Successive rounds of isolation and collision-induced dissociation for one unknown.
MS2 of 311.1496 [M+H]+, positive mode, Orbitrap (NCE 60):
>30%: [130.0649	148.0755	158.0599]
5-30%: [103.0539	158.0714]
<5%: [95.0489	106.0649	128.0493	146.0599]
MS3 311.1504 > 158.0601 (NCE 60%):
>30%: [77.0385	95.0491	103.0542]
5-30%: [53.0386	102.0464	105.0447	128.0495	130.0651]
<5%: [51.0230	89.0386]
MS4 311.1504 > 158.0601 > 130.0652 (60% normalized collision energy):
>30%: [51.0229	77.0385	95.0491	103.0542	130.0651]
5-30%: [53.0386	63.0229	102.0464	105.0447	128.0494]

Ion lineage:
C17H19N4O2+ -(C7H11N3O)-> C10H8NO+ -(CO)-> C9H8N+
FORMULA: C17H18N4O2
SMILES: Cn1ccc2c(C(=O)N3CCC(c4ncon4)CC3)cccc21
